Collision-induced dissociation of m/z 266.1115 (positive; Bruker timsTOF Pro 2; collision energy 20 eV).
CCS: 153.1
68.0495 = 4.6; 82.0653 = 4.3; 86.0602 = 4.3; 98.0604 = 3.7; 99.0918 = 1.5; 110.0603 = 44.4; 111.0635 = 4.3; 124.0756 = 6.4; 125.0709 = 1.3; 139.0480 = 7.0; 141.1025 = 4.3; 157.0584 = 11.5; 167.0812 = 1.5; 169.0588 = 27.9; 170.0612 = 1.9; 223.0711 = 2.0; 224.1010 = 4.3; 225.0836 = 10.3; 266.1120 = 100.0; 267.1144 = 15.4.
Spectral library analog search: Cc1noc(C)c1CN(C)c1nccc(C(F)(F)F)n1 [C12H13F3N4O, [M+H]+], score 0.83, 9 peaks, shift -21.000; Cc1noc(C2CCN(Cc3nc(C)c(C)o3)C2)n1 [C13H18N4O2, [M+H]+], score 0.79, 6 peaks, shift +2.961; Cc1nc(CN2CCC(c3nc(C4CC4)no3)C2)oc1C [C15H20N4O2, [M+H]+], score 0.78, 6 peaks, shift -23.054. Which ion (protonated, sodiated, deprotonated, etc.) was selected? [M+H]+. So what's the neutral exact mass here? 265.1038. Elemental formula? C10H14F3N3O2. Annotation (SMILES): Cc1noc(C)c1CN(C)C(=O)NCC(F)(F)F. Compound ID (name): 1-[(3,5-dimethyl-1,2-oxazol-4-yl)methyl]-1-methyl-3-(2,2,2-trifluoroethyl)urea.
